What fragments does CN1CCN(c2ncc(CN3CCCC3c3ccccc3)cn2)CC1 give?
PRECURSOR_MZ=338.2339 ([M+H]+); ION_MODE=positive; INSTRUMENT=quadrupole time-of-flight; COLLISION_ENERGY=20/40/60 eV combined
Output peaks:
strong (>30%): 136.0874 [C7H10N3+] 193.1454 [C10H17N4+]
medium (5-30%): 84.0809 [C5H10N+] 138.1032 146.0970 [C10H12N+] 150.1034 [C8H12N3+] 338.2344 [C20H28N5+]
weak (<5%): 191.1295 [C10H15N4+]
